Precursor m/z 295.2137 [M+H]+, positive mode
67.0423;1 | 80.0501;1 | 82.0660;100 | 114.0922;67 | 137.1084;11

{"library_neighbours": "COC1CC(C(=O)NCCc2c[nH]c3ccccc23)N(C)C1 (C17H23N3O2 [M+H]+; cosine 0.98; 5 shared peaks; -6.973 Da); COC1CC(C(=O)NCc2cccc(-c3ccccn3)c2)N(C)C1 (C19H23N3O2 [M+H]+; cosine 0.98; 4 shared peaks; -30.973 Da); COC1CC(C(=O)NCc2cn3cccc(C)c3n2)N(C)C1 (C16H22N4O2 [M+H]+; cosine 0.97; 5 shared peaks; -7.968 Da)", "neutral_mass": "294.2056", "formula": "C15H26N4O2", "smiles": "c1(C)nn(C)c(C)c1CCNC(=O)C1CC(OC)CN1C", "instrument": "Bruker timsTOF Pro 2", "collision_energy": "40 eV", "ccs": "167.9"}
